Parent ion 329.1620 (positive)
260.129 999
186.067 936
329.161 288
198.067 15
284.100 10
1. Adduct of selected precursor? [M+H]+
2. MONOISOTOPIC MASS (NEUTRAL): 328.1535
3. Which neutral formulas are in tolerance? C11H22F2N4O5 (-3.4 ppm), C17H20N4O3 (+3.6 ppm), C12H21ClN8O (+6.2 ppm); 42 CHNOPSFCl formulas within 10 ppm
4. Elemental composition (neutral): C17H20N4O3
5. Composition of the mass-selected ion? C17H21N4O3+
6. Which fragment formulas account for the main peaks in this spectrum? 260.129 C15H18NO3+, 186.067 C10H8N3O+
7. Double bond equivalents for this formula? 10
8. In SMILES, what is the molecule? CC1(C(=O)O)CCCN(C(=O)c2ccccc2Cn2cncn2)C1
9. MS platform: Bruker timsTOF Pro 2
10. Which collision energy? 20 eV
11. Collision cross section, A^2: 173.4
